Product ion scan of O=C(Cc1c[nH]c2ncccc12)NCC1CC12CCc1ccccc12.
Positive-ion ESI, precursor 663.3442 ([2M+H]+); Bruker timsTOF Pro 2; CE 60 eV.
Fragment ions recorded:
[129.0698]=15[C10H9+] [131.0617]=23[C8H7N2+] [141.0708]=9[C11H9+] [157.0997]=23 [174.1290]=2[C12H16N+] [176.0816]=7[C9H10N3O+] [188.0841]=8[C10H10N3O+] [332.1753]=100[C21H22N3O+]
